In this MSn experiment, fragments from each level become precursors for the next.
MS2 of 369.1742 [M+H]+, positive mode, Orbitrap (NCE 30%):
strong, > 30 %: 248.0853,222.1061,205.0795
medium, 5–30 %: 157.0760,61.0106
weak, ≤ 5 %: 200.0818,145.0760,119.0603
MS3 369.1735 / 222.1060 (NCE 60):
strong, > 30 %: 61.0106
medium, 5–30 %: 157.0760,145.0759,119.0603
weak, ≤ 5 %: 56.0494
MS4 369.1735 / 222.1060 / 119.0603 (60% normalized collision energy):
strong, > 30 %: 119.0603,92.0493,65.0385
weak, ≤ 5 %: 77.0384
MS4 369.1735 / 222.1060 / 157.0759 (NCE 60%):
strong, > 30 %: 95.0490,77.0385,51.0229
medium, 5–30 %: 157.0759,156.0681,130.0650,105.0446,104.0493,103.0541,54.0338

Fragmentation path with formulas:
C20H25N4OS+, minus C9H9NO gives C11H16N3S+, minus C4H9NS gives C7H7N2+
C20H25N4OS+, minus C9H9NO gives C11H16N3S+, minus CH7NS gives C10H9N2+
1. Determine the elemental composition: C20H24N4OS
2. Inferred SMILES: CSCCC(NC(=O)NCCc1ccccc1)c1nc2ccccc2[nH]1
